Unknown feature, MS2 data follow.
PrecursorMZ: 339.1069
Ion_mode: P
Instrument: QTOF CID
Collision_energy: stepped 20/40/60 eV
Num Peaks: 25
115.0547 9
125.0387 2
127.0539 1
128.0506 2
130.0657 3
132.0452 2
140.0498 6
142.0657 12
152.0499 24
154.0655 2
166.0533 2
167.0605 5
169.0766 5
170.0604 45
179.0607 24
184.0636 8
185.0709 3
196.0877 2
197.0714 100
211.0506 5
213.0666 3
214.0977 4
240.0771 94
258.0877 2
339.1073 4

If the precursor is [M+H]+, then M = 339.1069 - 1.0073 = 338.0996 Da.
87 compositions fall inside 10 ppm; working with C15H13F3N4O2 (+1.7 ppm; RDBE 10).
Assigned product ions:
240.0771 C13H10N3O2+, loss of C2H4F3N
197.0714 C12H9N2O+, loss of C3H5F3N2O
179.0607 C12H7N2+, loss of C3H7F3N2O2
170.0604 C11H8NO+, loss of C4H6F3N3O
152.0499 C11H6N+, loss of C4H8F3N3O2
142.0657 C10H8N+, loss of C5H6F3N3O2
115.0547 C9H7+, loss of C6H7F3N4O2
Product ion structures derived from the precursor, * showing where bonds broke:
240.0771 *C(=O)N1CC(C#N)C2(C1)C(=O)Nc1ccccc12
197.0714 *CC(C#N)C1(C*)C(=O)Nc2ccccc21
Identified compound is 4'-cyano-2-oxo-N-(2,2,2-trifluoroethyl)-1,2-dihydrospiro[indole-3,3'-pyrrolidine]-1'-carboxamide; C15H13F3N4O2; N#CC1CN(C(=O)NCC(F)(F)F)CC12C(=O)Nc1ccccc12
